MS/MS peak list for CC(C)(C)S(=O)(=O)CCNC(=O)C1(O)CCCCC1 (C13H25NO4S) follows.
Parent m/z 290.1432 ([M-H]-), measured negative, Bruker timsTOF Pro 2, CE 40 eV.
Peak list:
63.963 999 O2S-
64.971 45 HO2S-
78.987 145 CH3O2S-
95.050 329 C6H7O-
97.064 126 C6H9O-
121.034 375 C4H9O2S-
121.037 150
142.087 687 C7H12NO2-
142.099 86 C8H14O2-
